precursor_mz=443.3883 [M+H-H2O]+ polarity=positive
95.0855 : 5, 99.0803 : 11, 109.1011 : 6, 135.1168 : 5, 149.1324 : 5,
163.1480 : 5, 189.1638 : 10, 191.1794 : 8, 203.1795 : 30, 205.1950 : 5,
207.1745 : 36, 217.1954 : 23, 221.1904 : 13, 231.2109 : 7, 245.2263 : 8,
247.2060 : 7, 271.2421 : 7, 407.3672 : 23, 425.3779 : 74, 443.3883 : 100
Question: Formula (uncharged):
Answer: C30H52O3
Question: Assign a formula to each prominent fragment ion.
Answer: 425.3779 C30H49O+; 407.3672 C30H47+; 217.1954 C16H25+; 207.1745 C14H23O+; 203.1795 C15H23+
Question: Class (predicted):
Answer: Lipids and lipid-like molecules > Prenol lipids > Triterpenoids
Question: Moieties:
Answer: alcohol; steroid-type tetracycle; prenyl
Question: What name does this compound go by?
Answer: Protopanaxadiol
Question: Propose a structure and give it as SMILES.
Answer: CC(C)=CCCC(C)(O)C1CCC2(C)C1C(O)CC1C3(C)CCC(O)C(C)(C)C3CCC12C
Question: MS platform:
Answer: Orbitrap ID-X
Question: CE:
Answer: 20% (normalized)
